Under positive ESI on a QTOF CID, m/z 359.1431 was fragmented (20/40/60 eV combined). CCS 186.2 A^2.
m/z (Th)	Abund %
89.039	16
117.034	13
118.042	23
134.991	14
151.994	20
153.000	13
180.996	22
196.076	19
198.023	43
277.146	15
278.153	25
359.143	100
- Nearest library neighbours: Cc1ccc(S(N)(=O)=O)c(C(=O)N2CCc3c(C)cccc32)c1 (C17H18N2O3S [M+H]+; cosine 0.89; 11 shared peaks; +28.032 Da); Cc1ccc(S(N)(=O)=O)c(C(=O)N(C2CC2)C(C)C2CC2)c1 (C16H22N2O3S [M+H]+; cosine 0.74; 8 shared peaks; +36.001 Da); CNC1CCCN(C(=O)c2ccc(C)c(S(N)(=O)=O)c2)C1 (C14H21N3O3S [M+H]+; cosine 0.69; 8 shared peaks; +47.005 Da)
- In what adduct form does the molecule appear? [M+H]+
- Mass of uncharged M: 358.1351
- Chemical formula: C19H22N2O3S
- Main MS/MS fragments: 278.153 C19H20NO+, 198.023 C8H8NO3S+, 118.042 C8H6O+
- Which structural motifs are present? amide, sulfonamide, benzene ring
- Known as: 4-methyl-2-[3-(propan-2-yl)-2,3-dihydro-1H-indole-1-carbonyl]benzene-1-sulfonamide
- Suggested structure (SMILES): Cc1ccc(S(N)(=O)=O)c(C(=O)N2CC(C(C)C)c3ccccc32)c1
